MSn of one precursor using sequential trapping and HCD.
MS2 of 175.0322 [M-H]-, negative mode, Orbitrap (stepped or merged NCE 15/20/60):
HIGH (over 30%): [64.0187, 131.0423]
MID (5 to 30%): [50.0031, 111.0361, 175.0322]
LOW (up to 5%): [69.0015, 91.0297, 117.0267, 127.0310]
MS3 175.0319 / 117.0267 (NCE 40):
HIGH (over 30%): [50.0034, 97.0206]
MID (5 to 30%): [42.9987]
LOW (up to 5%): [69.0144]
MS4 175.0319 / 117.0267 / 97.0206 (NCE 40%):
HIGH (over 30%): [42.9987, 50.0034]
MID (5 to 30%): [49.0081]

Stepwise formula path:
C6H5F2N2O2-, minus C2H2O2 gives C4H3F2N2-, minus FH gives C4H2FN2-
{"formula": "C6H6F2N2O2", "smiles": "Cn1ncc(C(=O)O)c1C(F)F"}
